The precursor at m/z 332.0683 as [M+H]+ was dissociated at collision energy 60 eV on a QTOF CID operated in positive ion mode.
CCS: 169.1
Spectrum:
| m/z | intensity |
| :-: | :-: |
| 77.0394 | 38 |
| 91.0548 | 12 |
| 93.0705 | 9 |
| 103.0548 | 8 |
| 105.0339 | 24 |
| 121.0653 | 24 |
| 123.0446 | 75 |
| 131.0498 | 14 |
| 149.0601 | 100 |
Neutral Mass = 331.0602
Formula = C13H12F3N3O2S
Rdbe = 8
Groups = aniline nitrogen, benzene ring, trifluoromethyl
Smiles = FC(F)(F)Cc1nnc(NCc2ccc3c(c2)OCCO3)s1
Name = N-[(2,3-dihydro-1,4-benzodioxin-6-yl)methyl]-5-(2,2,2-trifluoroethyl)-1,3,4-thiadiazol-2-amine
